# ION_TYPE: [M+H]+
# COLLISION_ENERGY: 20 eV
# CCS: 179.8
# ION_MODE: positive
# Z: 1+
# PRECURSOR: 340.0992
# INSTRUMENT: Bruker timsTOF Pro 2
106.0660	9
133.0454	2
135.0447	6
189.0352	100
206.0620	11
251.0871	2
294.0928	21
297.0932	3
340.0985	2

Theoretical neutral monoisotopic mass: 339.0907
Precursor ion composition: C19H15FNO4+
Molecular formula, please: C19H14FNO4
How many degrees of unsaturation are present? 13
Translate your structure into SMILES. C(=O)(O)C(NC(=O)c1ccc(-c2ccc(F)cc2)o1)c1ccccc1
